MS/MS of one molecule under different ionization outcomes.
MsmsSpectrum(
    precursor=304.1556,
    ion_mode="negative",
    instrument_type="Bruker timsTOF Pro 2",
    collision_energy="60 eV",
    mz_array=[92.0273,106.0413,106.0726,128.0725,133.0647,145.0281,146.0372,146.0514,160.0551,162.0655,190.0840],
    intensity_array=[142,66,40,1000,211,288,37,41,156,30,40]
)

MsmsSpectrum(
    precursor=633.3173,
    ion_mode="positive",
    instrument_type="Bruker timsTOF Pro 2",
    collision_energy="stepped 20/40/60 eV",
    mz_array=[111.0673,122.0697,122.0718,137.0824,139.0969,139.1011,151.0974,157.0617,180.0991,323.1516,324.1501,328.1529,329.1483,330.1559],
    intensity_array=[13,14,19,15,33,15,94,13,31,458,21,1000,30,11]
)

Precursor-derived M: 305.1629 from 304.1556 as [M-H]-; 305.1640 from 633.3173 as [2M+Na]+.
Q: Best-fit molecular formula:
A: C17H23NO4
Q: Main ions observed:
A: from the [2M+Na]+ precursor, 328.1529 C17H23NNaO4+; 180.0991 C8H15NNaO2+
Q: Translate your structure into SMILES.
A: COc1cccc(C(C)CC(=O)N2CCC(C(=O)O)CC2)c1
